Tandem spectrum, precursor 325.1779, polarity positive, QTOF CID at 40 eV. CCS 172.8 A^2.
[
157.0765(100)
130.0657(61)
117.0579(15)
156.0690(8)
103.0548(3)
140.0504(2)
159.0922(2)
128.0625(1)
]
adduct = [M+H]+
formula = C17H20N6O
fragments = 157.0765 C10H9N2+; 156.0690 C10H8N2+
smiles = COC1CN(Cc2ccnn2-c2ccccc2)CC1c1c[nH]nn1
